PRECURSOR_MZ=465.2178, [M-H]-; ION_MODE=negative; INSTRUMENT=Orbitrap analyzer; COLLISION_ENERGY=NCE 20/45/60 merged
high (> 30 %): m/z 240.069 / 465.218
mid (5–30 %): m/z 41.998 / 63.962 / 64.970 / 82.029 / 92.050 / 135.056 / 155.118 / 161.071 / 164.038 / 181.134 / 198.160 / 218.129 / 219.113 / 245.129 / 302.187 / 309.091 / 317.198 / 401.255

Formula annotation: C22H34N4O5S
SMILES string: CCC(C)NC(=O)CN1CCN(C(=O)c2ccc(S(=O)(=O)NCC3CCCO3)cc2)CC1
